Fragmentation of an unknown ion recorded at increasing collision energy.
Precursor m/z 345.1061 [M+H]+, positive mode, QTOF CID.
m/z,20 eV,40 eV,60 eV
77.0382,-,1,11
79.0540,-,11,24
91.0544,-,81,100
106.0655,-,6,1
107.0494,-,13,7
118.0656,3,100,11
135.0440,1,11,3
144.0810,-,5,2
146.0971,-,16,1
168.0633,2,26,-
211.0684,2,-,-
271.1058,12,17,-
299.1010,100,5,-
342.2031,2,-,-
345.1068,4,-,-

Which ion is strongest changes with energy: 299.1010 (C14H14F3N2O2+) at the low end, 91.0544 (C7H7+) at the high end.
Identify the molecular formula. C15H15F3N2O4
Give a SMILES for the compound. O=C(CC(F)(F)F)NC1CCN(C(C(=O)O)c2ccccc2)C1=O
Molecule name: 2-[2-oxo-3-(3,3,3-trifluoropropanamido)pyrrolidin-1-yl]-2-phenylacetic acid
